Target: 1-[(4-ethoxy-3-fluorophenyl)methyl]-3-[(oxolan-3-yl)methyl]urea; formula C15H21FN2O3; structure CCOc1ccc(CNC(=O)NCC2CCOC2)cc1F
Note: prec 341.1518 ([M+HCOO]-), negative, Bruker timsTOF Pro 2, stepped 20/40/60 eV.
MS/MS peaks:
strong (>30%): 139.057 [C8H8FO-] 295.146 [C15H20FN2O3-]
medium (5-30%): 110.018 [C6H3FO-] 120.053 138.038 [C7H5FNO-] 164.014 165.021
Ion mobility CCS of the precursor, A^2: 253.7
